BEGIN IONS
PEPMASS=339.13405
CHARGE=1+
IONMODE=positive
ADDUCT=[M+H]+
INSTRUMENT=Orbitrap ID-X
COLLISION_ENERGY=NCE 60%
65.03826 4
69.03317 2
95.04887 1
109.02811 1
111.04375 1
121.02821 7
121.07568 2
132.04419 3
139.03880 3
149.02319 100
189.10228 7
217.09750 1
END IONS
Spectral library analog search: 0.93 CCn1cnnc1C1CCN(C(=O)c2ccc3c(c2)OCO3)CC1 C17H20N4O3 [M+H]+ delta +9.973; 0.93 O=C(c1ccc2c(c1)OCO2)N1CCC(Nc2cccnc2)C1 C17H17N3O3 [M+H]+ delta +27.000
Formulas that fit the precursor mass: C10H20FN6O4P (0.0 ppm), C19H18N2O4 (+0.3 ppm), C11H19F5N2O4 (+0.8 ppm), C17H23O5P (-4.5 ppm); 36 CHNOPSFCl formulas within 5 ppm
Give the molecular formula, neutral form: C19H18N2O4
Equivalents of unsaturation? 12
Can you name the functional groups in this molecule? amide; lactam; benzene ring
SMILES: Cc1cc(NC(=O)c2ccc3c(c2)OCO3)ccc1N1CCCC1=O
